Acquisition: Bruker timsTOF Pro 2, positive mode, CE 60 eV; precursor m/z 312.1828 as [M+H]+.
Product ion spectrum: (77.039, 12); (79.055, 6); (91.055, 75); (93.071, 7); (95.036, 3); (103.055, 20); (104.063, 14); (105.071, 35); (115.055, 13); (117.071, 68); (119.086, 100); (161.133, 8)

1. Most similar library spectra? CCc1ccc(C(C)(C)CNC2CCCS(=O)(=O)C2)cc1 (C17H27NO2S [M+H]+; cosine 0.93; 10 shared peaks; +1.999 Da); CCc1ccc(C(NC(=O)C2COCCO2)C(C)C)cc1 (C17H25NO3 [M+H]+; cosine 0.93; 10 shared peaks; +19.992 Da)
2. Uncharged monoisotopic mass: 311.1746
3. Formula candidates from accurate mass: C15H26N3O2P (-2.4 ppm), C17H21N5O (+2.9 ppm), C9H25N7O3S (+5.0 ppm), C14H31ClNO2P (-8.3 ppm); 20 CHNOPSFCl formulas within 10 ppm
4. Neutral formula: C17H21N5O
5. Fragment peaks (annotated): 119.086 C9H11+, 117.071 C9H9+, 105.071 C8H9+, 103.055 C8H7+, 91.055 C7H7+
6. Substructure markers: 91.055 = benzyl/tropylium, 77.039 = phenyl
7. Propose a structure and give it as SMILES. CC(C)Cc1ccc(C(C)NC(=O)Cn2cnnc2C#N)cc1
8. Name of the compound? 2-(3-cyano-4H-1,2,4-triazol-4-yl)-N-{1-[4-(2-methylpropyl)phenyl]ethyl}acetamide
